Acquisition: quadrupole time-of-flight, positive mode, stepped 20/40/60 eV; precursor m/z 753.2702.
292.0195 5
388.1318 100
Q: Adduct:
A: [2M+Na]+
Q: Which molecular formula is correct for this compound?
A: C17H23N3O4S
Q: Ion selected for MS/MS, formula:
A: C34H46N6NaO8S2+
